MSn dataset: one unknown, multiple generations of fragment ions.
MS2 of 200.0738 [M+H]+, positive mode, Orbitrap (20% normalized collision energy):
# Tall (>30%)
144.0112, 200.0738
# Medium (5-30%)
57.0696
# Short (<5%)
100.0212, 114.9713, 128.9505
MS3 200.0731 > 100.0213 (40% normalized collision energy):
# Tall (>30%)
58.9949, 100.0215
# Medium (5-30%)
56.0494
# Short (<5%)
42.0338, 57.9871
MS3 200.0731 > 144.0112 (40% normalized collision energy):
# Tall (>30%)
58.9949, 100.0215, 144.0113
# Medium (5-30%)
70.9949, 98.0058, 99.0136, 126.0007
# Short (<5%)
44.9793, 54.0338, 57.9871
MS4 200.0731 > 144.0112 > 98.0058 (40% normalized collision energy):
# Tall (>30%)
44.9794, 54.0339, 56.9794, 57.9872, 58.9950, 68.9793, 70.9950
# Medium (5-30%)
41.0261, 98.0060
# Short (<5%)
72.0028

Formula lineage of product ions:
C9H14NO2S+ -(C5H8O2)-> C4H6NS+
C9H14NO2S+ -(C4H8)-> C5H6NO2S+ -(CH2O2)-> C4H4NS+
formula	C9H13NO2S
name	2-(2,2-dimethylpropyl)-1,3-thiazole-5-carboxylic acid
smiles	CC(C)(C)Cc1ncc(C(=O)O)s1
